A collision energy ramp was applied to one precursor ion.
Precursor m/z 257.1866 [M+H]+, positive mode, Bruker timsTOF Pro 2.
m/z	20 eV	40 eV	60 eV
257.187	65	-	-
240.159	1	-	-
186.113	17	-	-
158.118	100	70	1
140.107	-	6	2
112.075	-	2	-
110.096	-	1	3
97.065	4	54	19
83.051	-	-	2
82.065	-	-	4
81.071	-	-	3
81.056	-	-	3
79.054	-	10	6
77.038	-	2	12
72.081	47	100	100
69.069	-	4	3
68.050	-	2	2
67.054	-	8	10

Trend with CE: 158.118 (C8H16NO2+) dominant early, 72.081 (C4H10N+) dominant late.
{"fragments": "186.113 C9H16NO3+, 158.118 C8H16NO2+, 97.065 C6H9O+, 79.054 C6H7+, 77.038 C6H5+, 72.081 C4H10N+, 67.054 C5H7+", "formula": "C13H24N2O3", "smiles": "CC(C)C(N)C(=O)N1CCOC2(CCOCC2)C1"}
